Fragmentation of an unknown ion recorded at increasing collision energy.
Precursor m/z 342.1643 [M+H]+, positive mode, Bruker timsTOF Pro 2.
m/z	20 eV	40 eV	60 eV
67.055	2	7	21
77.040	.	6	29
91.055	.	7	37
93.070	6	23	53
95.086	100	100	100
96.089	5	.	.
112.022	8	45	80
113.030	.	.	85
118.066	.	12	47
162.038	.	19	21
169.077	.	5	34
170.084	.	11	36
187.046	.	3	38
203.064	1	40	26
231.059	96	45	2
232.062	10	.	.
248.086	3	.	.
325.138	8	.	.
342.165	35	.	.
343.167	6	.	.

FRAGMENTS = 231.059 C12H11N2OS+, 203.064 C11H11N2S+, 187.046 C11H9NS+, 170.084 C11H10N2+, 169.077 C11H9N2+, 118.066 C8H8N+, 113.030 C5H7NS+, 112.022 C5H6NS+
FORMULA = C19H23N3OS
SMILES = Cc1csc(CNc2cccc(C(=O)NC(C3CC3)C3CC3)c2)n1
